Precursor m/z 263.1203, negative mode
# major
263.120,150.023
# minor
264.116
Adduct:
[M-H]-
What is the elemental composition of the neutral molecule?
C14H17FN2O2
Write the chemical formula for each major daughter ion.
150.023 C7H3FN2O-
What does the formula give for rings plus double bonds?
7
Which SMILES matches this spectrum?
CCCC1(Nc2nc3c(F)cccc3o2)CCOC1
MS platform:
Bruker timsTOF Pro 2
Which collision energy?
20 eV
CCS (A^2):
170.9
